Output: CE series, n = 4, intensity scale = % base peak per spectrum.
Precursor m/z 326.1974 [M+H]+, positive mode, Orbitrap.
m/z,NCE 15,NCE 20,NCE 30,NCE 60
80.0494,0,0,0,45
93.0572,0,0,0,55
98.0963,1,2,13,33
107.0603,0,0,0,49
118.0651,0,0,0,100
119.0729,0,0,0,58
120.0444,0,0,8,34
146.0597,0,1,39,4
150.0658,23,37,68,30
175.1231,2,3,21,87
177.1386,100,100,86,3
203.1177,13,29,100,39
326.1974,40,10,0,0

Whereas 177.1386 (C11H17N2+) is the most intense fragment under gentle conditions, 118.0651 (C8H8N+) prevails under harsh ones.
fragments: 203.1177 C12H15N2O+; 177.1386 C11H17N2+; 175.1231 C11H15N2+; 150.0658 C7H8N3O+; 146.0597 C9H8NO+; 120.0444 C7H6NO+; 119.0729 C8H9N+; 118.0651 C8H8N+
formula: C18H23N5O
smiles: Cc1nccc(CNC(=O)N2CCCCCC2c2ccncc2)n1
